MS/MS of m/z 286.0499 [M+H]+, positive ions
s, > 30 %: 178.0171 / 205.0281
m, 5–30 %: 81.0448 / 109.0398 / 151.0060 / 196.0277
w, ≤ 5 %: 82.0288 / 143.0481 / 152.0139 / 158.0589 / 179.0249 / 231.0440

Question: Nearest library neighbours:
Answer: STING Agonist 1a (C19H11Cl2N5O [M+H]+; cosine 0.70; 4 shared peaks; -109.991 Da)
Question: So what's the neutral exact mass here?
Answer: 285.0417
Question: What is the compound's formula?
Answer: C13H8ClN5O
Question: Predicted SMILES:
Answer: Nc1nc2ccc(Cl)cc2c2nc(-c3ccco3)nn12
Question: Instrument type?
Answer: Orbitrap ID-X
Question: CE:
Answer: 60% (normalized)
